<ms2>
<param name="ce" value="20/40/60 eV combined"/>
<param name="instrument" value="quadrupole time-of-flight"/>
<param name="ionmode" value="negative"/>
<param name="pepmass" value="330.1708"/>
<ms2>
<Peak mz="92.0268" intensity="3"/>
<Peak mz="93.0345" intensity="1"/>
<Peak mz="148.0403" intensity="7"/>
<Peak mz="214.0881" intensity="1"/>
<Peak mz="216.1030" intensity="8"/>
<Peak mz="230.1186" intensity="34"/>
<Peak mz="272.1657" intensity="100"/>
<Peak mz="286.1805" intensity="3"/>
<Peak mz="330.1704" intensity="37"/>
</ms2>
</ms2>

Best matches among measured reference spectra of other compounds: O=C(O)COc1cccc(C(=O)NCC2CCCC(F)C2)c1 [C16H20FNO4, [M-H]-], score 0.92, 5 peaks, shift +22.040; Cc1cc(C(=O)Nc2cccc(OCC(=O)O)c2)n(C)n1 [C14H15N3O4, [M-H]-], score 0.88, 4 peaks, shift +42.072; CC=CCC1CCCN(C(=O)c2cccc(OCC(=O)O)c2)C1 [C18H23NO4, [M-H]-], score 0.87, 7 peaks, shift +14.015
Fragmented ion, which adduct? [M-H]-
Calculate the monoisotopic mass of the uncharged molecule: 331.1784
What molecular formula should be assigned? C19H25NO4
Precursor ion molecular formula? C19H24NO4-
Neutral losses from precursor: CO2 (carbon dioxide) to 286.1805
Index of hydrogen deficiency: 8
Translate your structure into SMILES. C=CCC1N(C(=O)c2cccc(OCC(=O)O)c2)CCCC1(C)C
What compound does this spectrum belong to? 2-{3-[3,3-dimethyl-2-(prop-2-en-1-yl)piperidine-1-carbonyl]phenoxy}acetic acid
